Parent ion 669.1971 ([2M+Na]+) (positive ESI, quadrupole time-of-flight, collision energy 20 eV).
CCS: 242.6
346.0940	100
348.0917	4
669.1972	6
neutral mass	323.1037
formula	C15H18ClN3O3
precursor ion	C30H36Cl2N6NaO6+
rdbe	8
